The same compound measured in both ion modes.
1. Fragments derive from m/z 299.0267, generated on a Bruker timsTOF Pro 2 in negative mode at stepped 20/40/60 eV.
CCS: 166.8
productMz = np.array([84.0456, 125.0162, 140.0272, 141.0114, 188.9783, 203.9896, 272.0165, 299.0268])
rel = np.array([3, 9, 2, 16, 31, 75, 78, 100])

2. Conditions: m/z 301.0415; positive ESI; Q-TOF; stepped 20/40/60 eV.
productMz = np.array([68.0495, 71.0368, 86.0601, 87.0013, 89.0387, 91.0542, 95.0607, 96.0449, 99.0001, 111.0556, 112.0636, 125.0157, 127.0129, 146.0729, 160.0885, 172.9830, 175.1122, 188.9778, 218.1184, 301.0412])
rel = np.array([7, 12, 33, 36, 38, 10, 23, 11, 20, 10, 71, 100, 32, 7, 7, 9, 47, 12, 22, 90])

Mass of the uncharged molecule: 300.0340 from 299.0267 as [M-H]-; 300.0342 from 301.0415 as [M+H]+.
1. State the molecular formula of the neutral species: C12H13ClN2O3S
2. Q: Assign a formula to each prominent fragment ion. from the [M-H]- precursor, 203.9896 C7H7ClNO2S-; 188.9783 C7H6ClO2S-; 125.0162 C7H6Cl-
3. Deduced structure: Cc1ccc(S(=O)(=O)Nc2onc(C)c2C)cc1Cl
4. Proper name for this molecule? 3-chloro-N-(3,4-dimethyl-1,2-oxazol-5-yl)-4-methylbenzene-1-sulfonamide
